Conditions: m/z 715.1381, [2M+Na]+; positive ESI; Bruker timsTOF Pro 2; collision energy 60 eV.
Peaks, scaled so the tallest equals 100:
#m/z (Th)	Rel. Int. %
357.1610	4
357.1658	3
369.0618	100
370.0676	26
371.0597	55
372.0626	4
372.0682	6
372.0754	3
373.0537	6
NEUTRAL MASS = 346.0754
FORMULA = C14H19ClN2O4S
